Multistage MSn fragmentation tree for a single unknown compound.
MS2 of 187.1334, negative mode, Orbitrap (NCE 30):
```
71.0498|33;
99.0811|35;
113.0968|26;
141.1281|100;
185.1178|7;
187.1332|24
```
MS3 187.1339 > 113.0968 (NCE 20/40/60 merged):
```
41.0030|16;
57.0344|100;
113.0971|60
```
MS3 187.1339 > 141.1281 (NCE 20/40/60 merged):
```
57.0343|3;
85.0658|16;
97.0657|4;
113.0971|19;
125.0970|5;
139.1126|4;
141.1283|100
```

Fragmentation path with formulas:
C10H19O3- -(C3H6O2)-> C7H13O-
C10H19O3- -(CH2O2)-> C9H17O-
Adduct	[M-H]-
Formula	C10H20O3
Class	Fatty acids and conjugates
Name	5-hydroxydecanoic acid
Smiles	CCCCCC(O)CCCC(=O)O
